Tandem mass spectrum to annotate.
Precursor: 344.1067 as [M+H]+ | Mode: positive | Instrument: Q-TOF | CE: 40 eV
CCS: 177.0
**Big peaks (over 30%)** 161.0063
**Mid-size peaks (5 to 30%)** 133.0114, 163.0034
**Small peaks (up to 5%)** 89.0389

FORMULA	C17H17N3O3S
SMILES	COC1CC(c2nc(C)no2)N(C(=O)c2cc3ccccc3s2)C1
